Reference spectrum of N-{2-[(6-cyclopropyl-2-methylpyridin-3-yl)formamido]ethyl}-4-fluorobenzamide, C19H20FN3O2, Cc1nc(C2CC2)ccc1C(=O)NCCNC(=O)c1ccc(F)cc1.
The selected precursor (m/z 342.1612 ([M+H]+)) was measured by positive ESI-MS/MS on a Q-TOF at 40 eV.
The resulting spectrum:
104.0500:0.03 C7H6N+
105.0703:0.07
115.0552:0.04
117.0578:0.35 C8H7N+
123.0251:0.12 C7H4FO+
130.0660:0.03
131.0736:0.06
132.0816:1.00
160.0763:0.93
166.0670:0.05 C9H9FNO+
177.1034:0.09
